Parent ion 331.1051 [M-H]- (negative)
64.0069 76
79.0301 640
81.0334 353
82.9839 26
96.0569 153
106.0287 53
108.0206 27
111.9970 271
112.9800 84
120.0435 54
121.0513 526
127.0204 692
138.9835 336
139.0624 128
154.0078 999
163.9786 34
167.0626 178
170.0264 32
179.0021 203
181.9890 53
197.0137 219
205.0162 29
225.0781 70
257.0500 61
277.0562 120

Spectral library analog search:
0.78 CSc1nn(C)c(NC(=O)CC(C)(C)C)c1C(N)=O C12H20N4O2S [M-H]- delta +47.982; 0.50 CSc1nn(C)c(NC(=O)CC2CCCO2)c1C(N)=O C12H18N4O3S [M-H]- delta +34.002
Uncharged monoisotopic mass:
332.1119
Q: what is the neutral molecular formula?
C13H18F2N4O2S
Which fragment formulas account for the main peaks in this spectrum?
154.0078 C5H4N3OS-; 121.0513 C5H5N4-; 81.0334 C5H5O-
Which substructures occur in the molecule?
amide; thioether; pyrazole
Any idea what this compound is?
5-(3,3-difluorocyclohexaneamido)-1-methyl-3-(methylsulfanyl)-1H-pyrazole-4-carboxamide
Connectivity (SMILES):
C1(C(=O)Nc2c(C(N)=O)c(SC)nn2C)CCCC(F)(F)C1
MS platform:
Bruker timsTOF Pro 2
Energy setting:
60 eV
Collision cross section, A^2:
179.3
